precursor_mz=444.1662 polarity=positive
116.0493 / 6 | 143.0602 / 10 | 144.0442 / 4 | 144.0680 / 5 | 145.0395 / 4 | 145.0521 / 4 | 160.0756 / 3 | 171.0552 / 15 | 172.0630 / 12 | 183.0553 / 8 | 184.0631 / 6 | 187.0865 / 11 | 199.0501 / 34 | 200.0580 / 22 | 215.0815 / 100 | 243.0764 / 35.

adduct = [M+H]+
neutral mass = 443.1594
formula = C24H21N5O4
smiles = COc1ccccc1-c1ccc(=O)n(CC(=O)Nc2ccccc2-c2ccc(=O)n(C)n2)n1
instrument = Orbitrap ID-X, MSn scans merged into one pseudo-MS2
collision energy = NCE 15/20/40/60 merged
